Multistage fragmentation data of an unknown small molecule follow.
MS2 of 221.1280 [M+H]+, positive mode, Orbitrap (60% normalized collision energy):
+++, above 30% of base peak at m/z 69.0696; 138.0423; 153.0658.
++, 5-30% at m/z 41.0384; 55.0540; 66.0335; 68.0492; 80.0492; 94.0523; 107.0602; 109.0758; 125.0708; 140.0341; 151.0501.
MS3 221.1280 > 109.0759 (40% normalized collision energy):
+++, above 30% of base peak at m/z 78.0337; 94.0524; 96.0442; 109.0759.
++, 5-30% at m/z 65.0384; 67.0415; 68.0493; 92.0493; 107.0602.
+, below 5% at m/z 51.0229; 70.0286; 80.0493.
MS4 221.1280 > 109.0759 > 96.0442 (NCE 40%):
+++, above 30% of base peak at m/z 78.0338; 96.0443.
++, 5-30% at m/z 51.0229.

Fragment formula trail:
C12H17N2O2+ -(C6H8O2)-> C6H9N2+
1. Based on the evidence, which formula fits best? C12H16N2O2
2. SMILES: CN(c1cc(C(=O)O)ccn1)C1CCCC1
